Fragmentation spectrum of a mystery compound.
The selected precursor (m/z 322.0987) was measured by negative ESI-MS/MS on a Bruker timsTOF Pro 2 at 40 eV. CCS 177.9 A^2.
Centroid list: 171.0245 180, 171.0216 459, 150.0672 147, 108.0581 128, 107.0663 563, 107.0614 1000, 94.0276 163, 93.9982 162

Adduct [M-H]- -> M = 322.0987 + 1.0073 = 323.1060 Da
Taking C13H17N5O3S from the 57 candidates at 10 ppm (+2.4 ppm error, RDBE 8).
With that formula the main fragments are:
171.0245 C6H7N2O2S-, loss of C7H9N3O
150.0672 C7H8N3O-, loss of C6H8N2O2S
108.0581 C5H6N3-, loss of C8H10N2O3S
107.0614 C6H7N2-, loss of C7H9N3O3S
93.9982 CH4NO2S-, loss of C12H12N4O
Observed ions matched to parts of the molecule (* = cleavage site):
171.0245 *c1ccc(S(=O)(=O)NC)nc1
150.0672 *C(=O)NC(C)(C)c1ncc[nH]1
107.0614 *C(C)(C)c1ncc[nH]1
93.9982 *S(=O)(=O)NC
So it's CNS(=O)(=O)c1ccc(C(=O)NC(C)(C)c2ncc[nH]2)cn1, which fits C13H17N5O3S.
